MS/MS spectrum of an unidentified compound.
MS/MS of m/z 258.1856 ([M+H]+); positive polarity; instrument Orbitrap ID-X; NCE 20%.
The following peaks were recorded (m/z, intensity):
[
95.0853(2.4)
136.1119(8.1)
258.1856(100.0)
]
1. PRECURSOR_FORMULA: C17H24NO+
2. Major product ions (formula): 136.1119 C9H14N+
3. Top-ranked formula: C17H23NO
4. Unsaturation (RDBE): 7
5. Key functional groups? amide; benzene ring
6. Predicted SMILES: Cc1cc(C)c(NC(=O)C2CC3CCC2C3)c(C)c1
